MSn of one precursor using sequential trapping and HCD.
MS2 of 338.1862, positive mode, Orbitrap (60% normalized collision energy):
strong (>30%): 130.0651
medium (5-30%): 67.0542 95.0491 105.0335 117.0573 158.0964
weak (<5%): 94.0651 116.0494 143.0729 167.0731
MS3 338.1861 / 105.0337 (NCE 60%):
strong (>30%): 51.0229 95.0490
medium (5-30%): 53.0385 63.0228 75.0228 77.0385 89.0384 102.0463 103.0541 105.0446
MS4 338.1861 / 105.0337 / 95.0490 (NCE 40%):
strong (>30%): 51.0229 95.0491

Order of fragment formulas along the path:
C20H24N3O2+, minus C13H19N3O gives C7H5O+
{"adduct": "[M+H]+", "formula": "C20H23N3O2", "smiles": "CN(CCCc1cc(-c2ccccc2)no1)C(=O)C1(C#N)CCCC1"}
